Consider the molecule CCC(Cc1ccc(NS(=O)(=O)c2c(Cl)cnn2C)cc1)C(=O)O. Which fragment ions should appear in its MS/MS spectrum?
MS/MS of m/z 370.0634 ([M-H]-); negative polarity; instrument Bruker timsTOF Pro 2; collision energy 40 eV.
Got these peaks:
{"mz": [87.9952, 115.0063, 144.9625, 146.0973, 178.9685, 270.0104, 283.0184, 370.0628],
 "intensity": [0.11, 1.00, 0.03, 0.02, 0.96, 0.18, 0.68, 0.26],
 "label": ["", "C4H4ClN2-", "", "C10H12N-", "C4H4ClN2O2S-", "C10H9ClN3O2S-", "", "C15H17ClN3O4S-"]}
